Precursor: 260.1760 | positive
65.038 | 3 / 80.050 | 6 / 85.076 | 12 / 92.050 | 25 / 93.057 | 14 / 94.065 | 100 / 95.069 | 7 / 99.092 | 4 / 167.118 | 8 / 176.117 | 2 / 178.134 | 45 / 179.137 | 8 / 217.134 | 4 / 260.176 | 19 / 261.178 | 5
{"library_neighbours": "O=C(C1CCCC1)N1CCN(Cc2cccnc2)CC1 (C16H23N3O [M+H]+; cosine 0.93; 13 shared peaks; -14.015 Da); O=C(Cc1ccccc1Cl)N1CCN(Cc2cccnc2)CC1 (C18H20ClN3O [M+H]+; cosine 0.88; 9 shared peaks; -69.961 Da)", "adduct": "[M+H]+", "formula": "C15H21N3O", "precursor_ion": "C15H22N3O+", "groups": "amide, tertiary amine, pyridine, piperazine", "smiles": "O=C(C1CCC1)N1CCN(Cc2cccnc2)CC1", "instrument": "Bruker timsTOF Pro 2", "collision_energy": "stepped 20/40/60 eV", "ccs": "167.5"}
